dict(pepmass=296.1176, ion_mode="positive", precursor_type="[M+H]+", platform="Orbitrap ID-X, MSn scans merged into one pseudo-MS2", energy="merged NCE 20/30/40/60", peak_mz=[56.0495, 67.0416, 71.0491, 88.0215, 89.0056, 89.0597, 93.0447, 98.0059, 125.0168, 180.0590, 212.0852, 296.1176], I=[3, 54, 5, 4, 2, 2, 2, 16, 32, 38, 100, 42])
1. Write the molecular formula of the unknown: C12H17N5O2S
2. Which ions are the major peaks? 212.0852 C9H14N3OS+; 180.0590 C8H10N3S+; 67.0416 C4H5N+
3. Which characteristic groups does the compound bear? methoxy; pyrrolidine
4. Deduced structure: CCc1nsc(N2CC(OC)CC2c2nnc(C)o2)n1
